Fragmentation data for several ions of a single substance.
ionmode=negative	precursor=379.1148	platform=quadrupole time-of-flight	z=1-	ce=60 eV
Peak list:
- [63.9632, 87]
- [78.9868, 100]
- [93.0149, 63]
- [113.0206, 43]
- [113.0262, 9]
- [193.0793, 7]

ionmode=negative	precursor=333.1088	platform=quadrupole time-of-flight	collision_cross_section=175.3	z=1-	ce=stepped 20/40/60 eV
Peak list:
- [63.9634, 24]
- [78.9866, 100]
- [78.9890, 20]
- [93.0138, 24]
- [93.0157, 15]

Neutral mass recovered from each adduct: 334.1166 from 379.1148 as [M+HCOO]-, 334.1161 from 333.1088 as [M-H]-.
Proposed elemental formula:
C14H20F2N2O3S
Determine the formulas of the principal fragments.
from the [M-H]- precursor, 93.0138 C6H2F-; 78.9866 CH3O2S-; 63.9634 O2S-
Translate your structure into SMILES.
CCC(NC(=O)NCCCS(C)(=O)=O)c1cc(F)ccc1F
What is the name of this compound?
1-[1-(2,5-difluorophenyl)propyl]-3-(3-methanesulfonylpropyl)urea
